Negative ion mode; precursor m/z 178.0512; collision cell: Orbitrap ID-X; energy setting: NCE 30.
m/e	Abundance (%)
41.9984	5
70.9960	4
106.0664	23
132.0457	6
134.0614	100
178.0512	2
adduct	[M-H]-
formula	C9H9NO3
precursor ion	C9H8NO3-
fragments	134.0614 C8H8NO-; 132.0457 C8H6NO-; 106.0664 C7H8N-
diagnostic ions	41.9984 = cyanate
smiles	O=C(O)c1cc(C2CC2)[nH]c(=O)c1
